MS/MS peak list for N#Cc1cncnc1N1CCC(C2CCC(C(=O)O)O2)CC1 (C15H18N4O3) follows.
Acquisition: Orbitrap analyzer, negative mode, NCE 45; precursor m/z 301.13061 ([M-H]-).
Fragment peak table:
(41.99809,2); (43.01846,3); (72.99258,31); (92.02486,3); (119.03574,100); (123.08099,23); (132.04356,28); (151.07582,3); (164.03330,7); (199.09804,3);
(227.12956,2); (239.12970,6); (257.14026,2)
